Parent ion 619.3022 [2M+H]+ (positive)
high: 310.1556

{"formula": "C18H19N3O2", "rdbe": "11", "instrument": "Bruker timsTOF Pro 2", "collision_energy": "20 eV", "ccs": "239.2"}
